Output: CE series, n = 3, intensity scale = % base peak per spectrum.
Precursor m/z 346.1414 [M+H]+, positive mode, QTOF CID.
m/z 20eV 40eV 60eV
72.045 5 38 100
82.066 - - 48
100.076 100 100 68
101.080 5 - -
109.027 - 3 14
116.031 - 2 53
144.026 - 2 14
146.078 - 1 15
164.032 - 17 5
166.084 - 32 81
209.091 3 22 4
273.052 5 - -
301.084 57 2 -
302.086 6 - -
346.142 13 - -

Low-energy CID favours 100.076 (C5H10NO+), whereas high-energy CID favours 72.045 (C3H6NO+).
1. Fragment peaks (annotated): 301.084 C10H16F3N2O3S+, 164.032 C6H5F3NO+, 144.026 C6H4F2NO+, 116.031 C5H4F2N+, 109.027 C4H4F3+, 100.076 C5H10NO+, 82.066 C5H8N+, 72.045 C3H6NO+
2. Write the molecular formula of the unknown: C12H22F3N3O3S
3. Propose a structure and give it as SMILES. CCN(CC)C(=O)N1CC(C(F)(F)F)C(S(=O)(=O)N(C)C)C1
